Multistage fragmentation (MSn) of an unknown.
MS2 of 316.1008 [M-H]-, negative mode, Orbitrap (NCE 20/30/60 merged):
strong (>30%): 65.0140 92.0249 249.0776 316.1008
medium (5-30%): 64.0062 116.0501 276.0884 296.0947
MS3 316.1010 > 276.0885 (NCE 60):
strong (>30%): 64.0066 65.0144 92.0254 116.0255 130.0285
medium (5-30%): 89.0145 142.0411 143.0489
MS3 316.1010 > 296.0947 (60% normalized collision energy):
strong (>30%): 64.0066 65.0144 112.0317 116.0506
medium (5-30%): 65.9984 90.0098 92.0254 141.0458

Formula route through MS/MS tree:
C15H12F2N5O- -(F2H2)-> C15H10N5O-
C15H12F2N5O- -(FH)-> C15H11FN5O-
Assigned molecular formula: C15H13F2N5O
Proposed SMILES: Cc1nn(-c2ccccc2)cc1C(=O)Nc1cnn(C(F)F)c1
Name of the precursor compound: N-[1-(difluoromethyl)-1H-pyrazol-4-yl]-3-methyl-1-phenyl-1H-pyrazole-4-carboxamide
